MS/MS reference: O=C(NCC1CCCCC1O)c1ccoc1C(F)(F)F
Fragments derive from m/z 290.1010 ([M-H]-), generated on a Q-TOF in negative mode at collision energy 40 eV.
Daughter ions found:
major at m/z 87.006, 115.000, 135.007.
moderate at m/z 97.066.
minor at m/z 67.000.
CCS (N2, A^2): 162.2
